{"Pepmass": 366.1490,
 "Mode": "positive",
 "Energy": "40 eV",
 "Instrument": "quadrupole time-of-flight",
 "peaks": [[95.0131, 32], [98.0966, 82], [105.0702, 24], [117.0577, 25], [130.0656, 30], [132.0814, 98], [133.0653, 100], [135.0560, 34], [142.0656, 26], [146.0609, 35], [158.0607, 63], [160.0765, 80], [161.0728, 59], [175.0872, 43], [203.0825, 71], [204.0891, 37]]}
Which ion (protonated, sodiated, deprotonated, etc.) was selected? [M+H]+
Elemental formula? C17H23N3O4S
Please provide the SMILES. CC1CCN(S(=O)(=O)Nc2ccc(C3CC(=O)NC(=O)C3)cc2)CC1
